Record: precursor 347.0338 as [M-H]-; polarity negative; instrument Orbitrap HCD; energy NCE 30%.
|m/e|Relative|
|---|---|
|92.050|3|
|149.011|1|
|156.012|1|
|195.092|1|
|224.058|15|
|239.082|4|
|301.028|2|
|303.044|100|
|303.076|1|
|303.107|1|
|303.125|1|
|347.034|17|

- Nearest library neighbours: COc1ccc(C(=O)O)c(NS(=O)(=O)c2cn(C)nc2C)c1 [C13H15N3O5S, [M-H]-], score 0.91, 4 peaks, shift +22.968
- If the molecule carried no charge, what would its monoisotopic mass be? 348.0416
- Determine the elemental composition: C15H12N2O6S
- Deduce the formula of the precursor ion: C15H11N2O6S-
- Top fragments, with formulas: 303.044 C14H11N2O4S-; 92.050 C6H6N-
- Structure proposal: Cn1c(=O)oc2cc(S(=O)(=O)Nc3ccccc3C(=O)O)ccc21
